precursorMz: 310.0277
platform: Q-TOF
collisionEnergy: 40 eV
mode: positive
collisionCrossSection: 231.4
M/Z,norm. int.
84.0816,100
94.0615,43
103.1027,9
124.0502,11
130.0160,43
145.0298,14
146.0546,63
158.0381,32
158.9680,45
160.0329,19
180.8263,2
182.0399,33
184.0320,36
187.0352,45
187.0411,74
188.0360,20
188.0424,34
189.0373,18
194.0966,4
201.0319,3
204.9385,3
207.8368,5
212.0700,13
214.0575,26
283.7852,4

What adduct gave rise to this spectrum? [M+Na]+
Neutral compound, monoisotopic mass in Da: 287.0383
Formulas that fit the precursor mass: C12H14ClNO3S (+0.7 ppm), C8H15FNO5PS (-2.7 ppm), C10H13ClF3NOS (+9.2 ppm); 47 CHNOPSFCl formulas within 10 ppm
Suggest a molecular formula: C12H14ClNO3S
Major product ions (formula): 158.9680 C6H4ClOS+; 94.0615 C4H9NNa+; 84.0816 C5H10N+
Enter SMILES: Cc1csc(C(=O)N(C2CC2)C(C)C(=O)O)c1Cl
